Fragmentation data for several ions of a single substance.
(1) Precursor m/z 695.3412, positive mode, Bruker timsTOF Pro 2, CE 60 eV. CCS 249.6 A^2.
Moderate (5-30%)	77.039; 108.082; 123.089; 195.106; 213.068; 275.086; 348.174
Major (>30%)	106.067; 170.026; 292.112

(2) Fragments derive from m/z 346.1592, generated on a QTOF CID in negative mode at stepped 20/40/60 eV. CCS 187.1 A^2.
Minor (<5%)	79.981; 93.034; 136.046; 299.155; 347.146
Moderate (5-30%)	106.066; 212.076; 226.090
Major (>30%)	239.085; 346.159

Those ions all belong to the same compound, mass 347.1670 from 695.3412 as [2M+H]+, 347.1665 from 346.1592 as [M-H]-.
Formula: C18H25N3O2S
Fragments: from the [2M+H]+ precursor, 348.174 C18H26N3O2S+, 213.068 C9H13N2O2S+, 170.026 C7H8NO2S+, 108.082 C7H10N+, 106.067 C7H8N+
Name: N-tert-butyl-2-({[1-(pyridin-4-yl)ethyl]amino}methyl)benzene-1-sulfonamide
Smiles: c1(CNC(C)c2ccncc2)ccccc1S(=O)(=O)NC(C)(C)C
